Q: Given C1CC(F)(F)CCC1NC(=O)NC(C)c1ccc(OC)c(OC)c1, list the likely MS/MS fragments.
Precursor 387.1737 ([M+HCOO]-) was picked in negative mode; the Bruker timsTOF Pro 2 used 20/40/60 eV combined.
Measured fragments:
S [above 30% of base peak]: 341.168, 387.176 | M [5-30%]: 223.110, 321.163 | W [below 5%]: 342.176
Collision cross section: 192.6
